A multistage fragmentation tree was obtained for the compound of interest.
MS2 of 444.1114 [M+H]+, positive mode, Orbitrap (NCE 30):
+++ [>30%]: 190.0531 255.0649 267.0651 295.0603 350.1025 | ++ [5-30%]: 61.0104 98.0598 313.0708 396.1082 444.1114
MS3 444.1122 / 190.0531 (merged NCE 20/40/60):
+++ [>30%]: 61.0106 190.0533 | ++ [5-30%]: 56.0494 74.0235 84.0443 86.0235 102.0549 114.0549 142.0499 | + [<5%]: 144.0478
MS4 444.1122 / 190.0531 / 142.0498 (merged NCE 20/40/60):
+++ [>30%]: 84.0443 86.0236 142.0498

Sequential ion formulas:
C22H22NO7S+, minus C15H10O4 gives C7H12NO3S+, minus CH4S gives C6H8NO3+
Which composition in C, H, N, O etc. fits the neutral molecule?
C22H21NO7S
Best-matching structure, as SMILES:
c1c(-c2ccccc2)oc2cc(OCC(=O)NC(CCSC)C(=O)O)cc(O)c2c1=O
